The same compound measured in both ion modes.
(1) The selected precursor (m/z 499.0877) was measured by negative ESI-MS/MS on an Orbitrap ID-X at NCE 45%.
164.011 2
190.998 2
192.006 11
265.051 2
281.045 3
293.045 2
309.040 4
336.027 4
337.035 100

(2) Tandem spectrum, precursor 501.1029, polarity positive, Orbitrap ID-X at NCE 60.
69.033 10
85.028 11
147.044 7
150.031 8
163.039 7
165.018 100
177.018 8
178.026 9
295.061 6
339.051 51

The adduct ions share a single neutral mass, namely 500.0950 from 499.0877 as [M-H]-; 500.0956 from 501.1029 as [M+H]+.
{"formula": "C24H20O12", "fragments": "from the [M-H]- precursor, 337.035 C18H9O7-; 336.027 C18H8O7-; 309.040 C17H9O6-; 192.006 C9H4O5-", "np_class": "Shikimates and Phenylpropanoids > Coumarins > Simple coumarins", "smiles": "c1cc(=O)oc2cc(Oc3cc4cc(O)c(OC5OC(CO)C(O)C(O)C5O)cc4oc3=O)ccc12", "name": "demethyldaphnoretin-7-O-glucoside"}
